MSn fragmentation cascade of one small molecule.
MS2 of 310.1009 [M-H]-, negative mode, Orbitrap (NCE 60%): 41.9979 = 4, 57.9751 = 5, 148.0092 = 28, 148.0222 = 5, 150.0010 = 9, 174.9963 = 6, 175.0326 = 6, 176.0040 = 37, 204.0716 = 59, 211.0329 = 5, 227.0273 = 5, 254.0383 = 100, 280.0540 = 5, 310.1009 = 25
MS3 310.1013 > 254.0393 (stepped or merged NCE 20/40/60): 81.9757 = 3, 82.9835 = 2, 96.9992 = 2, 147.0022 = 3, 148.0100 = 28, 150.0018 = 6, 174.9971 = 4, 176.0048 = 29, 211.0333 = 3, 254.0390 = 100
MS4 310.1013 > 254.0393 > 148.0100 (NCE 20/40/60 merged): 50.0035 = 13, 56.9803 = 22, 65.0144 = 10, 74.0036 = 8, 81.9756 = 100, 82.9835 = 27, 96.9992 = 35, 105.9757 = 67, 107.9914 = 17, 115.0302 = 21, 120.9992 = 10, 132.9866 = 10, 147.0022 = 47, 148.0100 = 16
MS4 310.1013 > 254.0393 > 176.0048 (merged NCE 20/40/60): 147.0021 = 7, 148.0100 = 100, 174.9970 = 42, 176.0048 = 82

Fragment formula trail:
C17H16N3OS- -(C4H8)-> C13H8N3OS- -(C6H4NO)-> C7H4N2S-
C17H16N3OS- -(C4H8)-> C13H8N3OS- -(C5H4N)-> C8H4N2OS-
Formula	C17H17N3OS
Smiles	CCC1CCc2c(sc(NC(=O)c3ccncc3)c2C#N)C1
